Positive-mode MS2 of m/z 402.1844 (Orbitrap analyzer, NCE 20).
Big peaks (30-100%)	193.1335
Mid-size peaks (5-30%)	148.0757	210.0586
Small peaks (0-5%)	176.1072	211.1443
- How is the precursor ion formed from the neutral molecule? [M+H]+
- Which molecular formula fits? C21H27N3O3S
- Label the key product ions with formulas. 210.0586 C10H12NO2S+, 193.1335 C11H17N2O+, 148.0757 C9H10NO+
- Propose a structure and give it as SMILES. CN(C)C(=O)c1cccc(CCNC2CCCc3ccc(S(N)(=O)=O)cc32)c1
